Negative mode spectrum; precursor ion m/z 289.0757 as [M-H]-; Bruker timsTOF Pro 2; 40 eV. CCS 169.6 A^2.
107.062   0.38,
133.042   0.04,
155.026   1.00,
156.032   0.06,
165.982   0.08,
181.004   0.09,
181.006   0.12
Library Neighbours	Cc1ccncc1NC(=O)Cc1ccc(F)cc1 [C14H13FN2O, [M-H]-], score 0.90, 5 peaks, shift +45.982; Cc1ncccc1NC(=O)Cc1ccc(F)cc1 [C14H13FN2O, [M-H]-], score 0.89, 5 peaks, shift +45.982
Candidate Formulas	C10H12F2N4O4 (+1.1 ppm), C15H15ClN2O2 (+2.7 ppm), C10H15ClF4N2O (+7.1 ppm), C11H21Cl2FO3 (-7.6 ppm); 49 CHNOPSFCl formulas within 10 ppm
Formula	C15H15ClN2O2
Rdbe	9
Smiles	COc1cc(Cl)cc(CC(=O)Nc2cnccc2C)c1
